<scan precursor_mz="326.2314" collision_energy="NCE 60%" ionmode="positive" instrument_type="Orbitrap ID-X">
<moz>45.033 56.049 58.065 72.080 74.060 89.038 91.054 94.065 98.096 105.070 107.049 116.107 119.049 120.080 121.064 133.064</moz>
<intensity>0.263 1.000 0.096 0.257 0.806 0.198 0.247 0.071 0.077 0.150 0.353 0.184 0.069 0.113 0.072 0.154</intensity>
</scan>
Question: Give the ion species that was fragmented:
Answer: [M+H]+
Question: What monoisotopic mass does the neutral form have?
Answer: 325.2253
Question: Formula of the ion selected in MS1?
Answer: C18H32NO4+
Question: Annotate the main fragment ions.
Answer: 107.049 C7H7O+; 74.060 C3H8NO+; 56.049 C3H6N+
Question: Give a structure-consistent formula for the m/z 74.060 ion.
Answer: C3H8NO+
Question: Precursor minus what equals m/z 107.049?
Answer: C11H25NO3
Question: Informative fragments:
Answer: 107.049 = hydroxybenzyl, 91.054 = benzyl/tropylium
Question: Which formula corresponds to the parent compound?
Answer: C18H31NO4
Question: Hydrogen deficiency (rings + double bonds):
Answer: 4
Question: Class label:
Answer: Benzylethers
Question: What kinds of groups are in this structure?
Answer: alcohol; secondary amine; benzene ring
Question: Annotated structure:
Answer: CC(C)NCC(O)COc1ccc(COCCOC(C)C)cc1
Question: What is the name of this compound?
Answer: Bisoprolol
